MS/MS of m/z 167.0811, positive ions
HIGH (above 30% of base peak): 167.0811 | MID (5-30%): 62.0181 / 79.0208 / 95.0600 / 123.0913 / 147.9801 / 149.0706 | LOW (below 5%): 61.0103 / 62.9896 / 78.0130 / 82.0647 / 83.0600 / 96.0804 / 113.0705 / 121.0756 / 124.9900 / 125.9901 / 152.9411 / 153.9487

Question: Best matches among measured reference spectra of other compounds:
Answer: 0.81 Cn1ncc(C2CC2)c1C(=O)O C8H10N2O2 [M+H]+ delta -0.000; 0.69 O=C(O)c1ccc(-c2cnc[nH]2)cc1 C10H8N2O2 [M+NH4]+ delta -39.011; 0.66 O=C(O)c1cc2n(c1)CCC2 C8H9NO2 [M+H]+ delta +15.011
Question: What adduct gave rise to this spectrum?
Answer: [M+H]+
Question: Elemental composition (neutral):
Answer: C8H10N2O2
Question: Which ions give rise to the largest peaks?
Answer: 149.0706 C8H9N2O+, 123.0913 C7H11N2+, 95.0600 C5H7N2+
Question: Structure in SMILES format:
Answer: Cn1ncc(C(=O)O)c1C1CC1
Question: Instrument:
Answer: Orbitrap ID-X
Question: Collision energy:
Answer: 20% (normalized)
